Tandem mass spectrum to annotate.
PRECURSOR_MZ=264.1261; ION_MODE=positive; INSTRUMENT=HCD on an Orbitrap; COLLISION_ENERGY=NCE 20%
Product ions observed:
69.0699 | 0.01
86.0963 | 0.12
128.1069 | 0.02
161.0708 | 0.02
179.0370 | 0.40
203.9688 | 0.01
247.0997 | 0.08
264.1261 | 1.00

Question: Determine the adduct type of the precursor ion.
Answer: [M+H]+
Question: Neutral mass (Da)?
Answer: 263.1189
Question: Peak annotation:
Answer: 247.0997 C14H16ClN2+; 179.0370 C9H8ClN2+; 86.0963 C5H12N+
Question: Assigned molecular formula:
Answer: C14H18ClN3
Question: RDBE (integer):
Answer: 7
Question: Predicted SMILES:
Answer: Clc1ccc2c(NC(C)CCCN)ccnc2c1
Question: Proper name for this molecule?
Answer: Didesethyl Chloroquine
